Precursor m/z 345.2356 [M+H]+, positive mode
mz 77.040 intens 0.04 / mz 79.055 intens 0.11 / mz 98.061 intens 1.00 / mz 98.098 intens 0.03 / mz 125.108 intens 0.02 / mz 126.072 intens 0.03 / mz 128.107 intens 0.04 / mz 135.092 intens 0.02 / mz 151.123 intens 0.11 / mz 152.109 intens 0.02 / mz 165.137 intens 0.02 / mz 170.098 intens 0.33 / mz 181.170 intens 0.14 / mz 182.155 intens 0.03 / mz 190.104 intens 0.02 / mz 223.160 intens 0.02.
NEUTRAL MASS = 344.2275
CANDIDATE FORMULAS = C18H30F2N2O2 (+2.3 ppm), C18H33FN2OS (-4.2 ppm), C11H27F3N8O (+6.8 ppm); 19 CHNOPSFCl formulas within 10 ppm
FORMULA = C18H30F2N2O2
PRECURSOR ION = C18H31F2N2O2+
SMILES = CC(C)(C)C(=O)N1CCN(C(=O)C2CCC(F)(F)CC2)C(C)(C)C1
INSTRUMENT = Bruker timsTOF Pro 2
COLLISION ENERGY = 60 eV
CCS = 187.3
